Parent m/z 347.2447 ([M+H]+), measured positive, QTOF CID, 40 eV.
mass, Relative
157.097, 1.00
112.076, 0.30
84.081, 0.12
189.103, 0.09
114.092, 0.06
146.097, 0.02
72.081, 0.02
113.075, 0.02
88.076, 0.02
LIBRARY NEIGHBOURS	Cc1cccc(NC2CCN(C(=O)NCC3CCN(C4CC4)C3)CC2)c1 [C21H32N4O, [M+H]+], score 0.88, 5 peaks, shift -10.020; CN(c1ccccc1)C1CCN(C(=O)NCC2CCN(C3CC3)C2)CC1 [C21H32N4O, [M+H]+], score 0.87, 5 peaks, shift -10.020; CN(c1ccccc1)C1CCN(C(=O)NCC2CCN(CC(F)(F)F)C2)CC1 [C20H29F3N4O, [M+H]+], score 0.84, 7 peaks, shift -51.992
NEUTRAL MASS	346.2369
FORMULA	C19H30N4O2
PRECURSOR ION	C19H31N4O2+
DIAGNOSTIC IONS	84.081 = tetrahydropyridinium (piperidine type)
RDBE	7
SMILES	CN1CCOC(CNC(=O)N2CCC(N(C)c3ccccc3)CC2)C1
NAME	4-[methyl(phenyl)amino]-N-[(4-methylmorpholin-2-yl)methyl]piperidine-1-carboxamide
